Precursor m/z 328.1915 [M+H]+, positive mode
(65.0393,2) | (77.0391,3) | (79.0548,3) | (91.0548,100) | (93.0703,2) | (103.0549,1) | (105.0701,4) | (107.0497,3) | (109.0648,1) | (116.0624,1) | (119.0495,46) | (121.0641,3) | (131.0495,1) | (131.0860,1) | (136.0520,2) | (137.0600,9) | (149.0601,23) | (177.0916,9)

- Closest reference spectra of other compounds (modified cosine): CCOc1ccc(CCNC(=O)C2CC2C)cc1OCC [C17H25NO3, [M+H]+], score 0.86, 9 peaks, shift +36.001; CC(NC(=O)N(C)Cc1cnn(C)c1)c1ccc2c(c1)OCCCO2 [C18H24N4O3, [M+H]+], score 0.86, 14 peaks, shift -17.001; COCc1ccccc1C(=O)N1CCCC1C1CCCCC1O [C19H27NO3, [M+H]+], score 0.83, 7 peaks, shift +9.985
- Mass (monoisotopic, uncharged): 327.1834
- Formula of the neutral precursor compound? C20H25NO3
- Any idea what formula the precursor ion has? C20H26NO3+
- Top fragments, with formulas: 149.0601 C9H9O2+, 119.0495 C8H7O+, 91.0548 C7H7+
- Detected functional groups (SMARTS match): methoxy, secondary amine, benzene ring
- What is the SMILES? C1CCOc2cc(C(C)NCc3ccccc3COC)ccc2O1
- Which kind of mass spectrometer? Bruker timsTOF Pro 2
- CE: 60 eV
- CCS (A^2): 181.7
